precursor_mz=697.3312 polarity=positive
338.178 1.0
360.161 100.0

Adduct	[2M+Na]+
Formula	C18H27NO3S
Instrument	Bruker timsTOF Pro 2
Collision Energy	60 eV
Ccs	260.7
